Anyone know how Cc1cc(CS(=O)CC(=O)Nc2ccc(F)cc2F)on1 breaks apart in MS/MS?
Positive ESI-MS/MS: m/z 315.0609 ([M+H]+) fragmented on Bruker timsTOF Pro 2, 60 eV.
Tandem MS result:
68.0494 = 137 <C4H6N+>
82.0279 = 85 <C4H4NO+>
83.0292 = 139
96.0445 = 525 <C5H6NO+>
97.0525 = 999 <C5H7NO+>
110.0407 = 291
122.0404 = 343 <C7H5FN+>
127.0358 = 545
129.0404 = 95
130.0469 = 283 <C6H6F2N+>
152.0509 = 148 <C8H7FNO+>
153.0396 = 75
Ion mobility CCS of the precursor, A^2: 160.9
